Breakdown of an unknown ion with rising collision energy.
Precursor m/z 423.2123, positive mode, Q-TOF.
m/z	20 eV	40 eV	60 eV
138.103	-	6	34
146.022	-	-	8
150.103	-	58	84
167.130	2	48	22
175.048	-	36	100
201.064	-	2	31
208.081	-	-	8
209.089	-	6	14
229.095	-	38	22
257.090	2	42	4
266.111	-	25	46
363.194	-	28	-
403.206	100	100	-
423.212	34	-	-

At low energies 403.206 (C20H25F2N6O+) dominates the spectrum; 175.048 (C7H6F3N2+) does so at high energies.
What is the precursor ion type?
[M+H]+
Q: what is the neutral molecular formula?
C20H25F3N6O
SMILES:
O=C(NCc1nnc2n1CCCCC2)C1CCN(c2ccc(C(F)(F)F)cn2)CC1
